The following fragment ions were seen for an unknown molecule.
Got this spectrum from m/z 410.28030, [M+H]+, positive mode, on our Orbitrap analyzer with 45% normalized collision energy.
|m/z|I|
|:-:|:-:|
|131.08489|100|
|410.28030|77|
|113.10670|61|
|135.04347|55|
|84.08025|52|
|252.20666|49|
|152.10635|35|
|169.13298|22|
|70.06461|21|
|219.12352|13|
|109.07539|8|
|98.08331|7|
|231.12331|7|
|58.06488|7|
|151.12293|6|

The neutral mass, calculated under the [M+H]+ assumption, is 410.28030 - 1.0073 = 409.2730 Da.
Entry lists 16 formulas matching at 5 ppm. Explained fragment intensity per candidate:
C25H35N3O2 +0.2 ppm, 100%
C18H35N9S -1.4 ppm, 83%
C22H36FN3O3 -2.6 ppm, 100%
C18H32FN9O +4.0 ppm, 88%
Parsimony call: C25H35N3O2 (+0.2 ppm, RDBE 10) beats C22H36FN3O3, which covers the fragments equally but needs more heteroatom kinds.
Interpreting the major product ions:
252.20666 C14H26N3O+, loss of C11H10O
135.04347 C8H7O2+, loss of C17H29N3
131.08489 C10H11+, loss of C15H25N3O2
113.10670 C6H13N2+, loss of C19H23NO2
84.08025 C5H10N+, loss of C20H26N2O2; tetrahydropyridinium (piperidine type)
Give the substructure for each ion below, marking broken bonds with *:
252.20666 *N1CCC(OCC#CCN2CCN(C)CC2)CC1
131.08489 *C1CCCc2ccccc21
113.10670 *CN1CCN(C)CC1
Formula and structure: C25H35N3O2; O(CC#CCN1CCN(C)CC1)C1CCN(C(=O)C2CCCc3ccccc32)CC1
